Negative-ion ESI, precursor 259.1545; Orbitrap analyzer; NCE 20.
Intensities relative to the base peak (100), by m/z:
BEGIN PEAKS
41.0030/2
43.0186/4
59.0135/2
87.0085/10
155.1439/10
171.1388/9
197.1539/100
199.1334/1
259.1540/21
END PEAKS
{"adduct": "[M-H]-", "formula": "C13H24O5", "smiles": "CCCCCCCCC(C(=O)O)C(O)CC(=O)O"}
